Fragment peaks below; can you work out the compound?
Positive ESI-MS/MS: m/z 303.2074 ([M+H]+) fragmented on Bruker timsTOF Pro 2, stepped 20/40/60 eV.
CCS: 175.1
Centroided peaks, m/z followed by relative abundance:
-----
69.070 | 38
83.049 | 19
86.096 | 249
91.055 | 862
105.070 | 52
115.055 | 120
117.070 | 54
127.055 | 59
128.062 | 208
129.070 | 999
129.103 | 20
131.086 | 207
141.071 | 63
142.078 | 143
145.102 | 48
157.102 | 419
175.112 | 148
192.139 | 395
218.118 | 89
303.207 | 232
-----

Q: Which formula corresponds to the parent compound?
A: C18H26N2O2
Q: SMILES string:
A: O=C(NCC1CCC1)NCC1(c2ccccc2)CCOCC1
